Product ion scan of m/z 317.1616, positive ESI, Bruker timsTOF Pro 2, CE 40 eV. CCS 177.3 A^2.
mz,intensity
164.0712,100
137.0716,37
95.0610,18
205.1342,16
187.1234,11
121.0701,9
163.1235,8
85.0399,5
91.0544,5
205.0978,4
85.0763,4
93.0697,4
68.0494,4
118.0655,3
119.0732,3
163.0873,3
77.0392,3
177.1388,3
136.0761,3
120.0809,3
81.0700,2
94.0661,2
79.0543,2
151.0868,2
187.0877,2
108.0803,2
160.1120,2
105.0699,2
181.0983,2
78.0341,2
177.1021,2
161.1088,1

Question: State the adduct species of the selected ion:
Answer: [M+H]+
Question: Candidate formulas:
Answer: C15H28Cl2F2 (+2.2 ppm), C16H20N4O3 (+2.5 ppm), C13H24ClF3N2O (+4.4 ppm), C10H22F2N4O5 (-4.8 ppm), C9H25N4O6P (+10.0 ppm); 36 CHNOPSFCl formulas within 10 ppm
Question: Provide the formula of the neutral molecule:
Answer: C16H20N4O3
Question: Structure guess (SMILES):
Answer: Cc1nc(C2(NC(=O)c3noc4c3CCCCC4)CCC2)no1
